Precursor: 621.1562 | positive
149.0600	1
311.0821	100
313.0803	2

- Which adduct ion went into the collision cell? [2M+H]+
- Neutral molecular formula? C12H14N4O4S
- Notes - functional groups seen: amide, sulfone, benzene ring
- Inferred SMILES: CCOc1cccc(C(=O)Nc2nnc(S(C)(=O)=O)[nH]2)c1
- Instrument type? Bruker timsTOF Pro 2
- Which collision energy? 20 eV
- CCS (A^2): 249.6
